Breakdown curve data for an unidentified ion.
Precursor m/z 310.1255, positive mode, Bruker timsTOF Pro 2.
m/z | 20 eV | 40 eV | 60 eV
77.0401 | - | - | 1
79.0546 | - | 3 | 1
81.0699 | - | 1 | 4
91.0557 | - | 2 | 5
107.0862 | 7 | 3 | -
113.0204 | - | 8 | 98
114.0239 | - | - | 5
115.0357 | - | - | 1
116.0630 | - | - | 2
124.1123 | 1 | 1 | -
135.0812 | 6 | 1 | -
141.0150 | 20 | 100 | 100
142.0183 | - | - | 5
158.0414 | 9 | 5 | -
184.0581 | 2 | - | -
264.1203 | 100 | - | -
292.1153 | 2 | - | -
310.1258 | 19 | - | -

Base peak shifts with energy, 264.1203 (C15H16F2NO+) first, then 141.0150 (C7H3F2O+) at the top of the ramp.
1. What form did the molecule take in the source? [M+H]+
2. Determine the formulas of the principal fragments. 264.1203 C15H16F2NO+; 141.0150 C7H3F2O+; 113.0204 C6H3F2+
3. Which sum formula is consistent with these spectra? C16H17F2NO3
4. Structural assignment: O=C(O)C1CC2CCCCC2N1C(=O)c1cc(F)ccc1F
5. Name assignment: 1-(2,5-difluorobenzoyl)-octahydro-1H-indole-2-carboxylic acid
